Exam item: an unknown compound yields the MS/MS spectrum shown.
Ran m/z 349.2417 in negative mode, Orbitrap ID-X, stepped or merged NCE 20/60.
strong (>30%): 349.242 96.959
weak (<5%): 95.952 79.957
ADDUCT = [M-H]-
FORMULA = C18H38O4S
SMILES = CCCCCCCCCCCCCCCCCCOS(=O)(=O)O
NAME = Sulfuric acid, monooctadecyl ester
